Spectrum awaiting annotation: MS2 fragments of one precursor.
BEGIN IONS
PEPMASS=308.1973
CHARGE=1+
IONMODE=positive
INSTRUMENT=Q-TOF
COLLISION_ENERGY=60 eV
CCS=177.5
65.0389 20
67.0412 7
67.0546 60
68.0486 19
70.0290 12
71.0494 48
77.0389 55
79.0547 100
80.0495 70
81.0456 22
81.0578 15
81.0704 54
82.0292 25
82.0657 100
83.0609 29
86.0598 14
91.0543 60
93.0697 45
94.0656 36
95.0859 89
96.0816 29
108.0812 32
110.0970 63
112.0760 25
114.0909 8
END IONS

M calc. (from [M+H]+): 308.1973 - 1.0073 = 307.1900 Da
Of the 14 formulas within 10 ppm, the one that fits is C16H25N3O3 (+1.4 ppm, RDBE 6).
Product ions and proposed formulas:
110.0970 C7H12N+, loss of C9H14N2O3
95.0859 C7H11+, loss of C9H15N3O3
82.0657 C5H8N+, loss of C11H18N2O3
80.0495 C5H6N+, loss of C11H20N2O3
79.0547 C6H7+, loss of C10H19N3O3
What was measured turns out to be CCc1noc(COC2CN(C3CCOC4(CCC4)C3)C2)n1, i.e. C16H25N3O3.
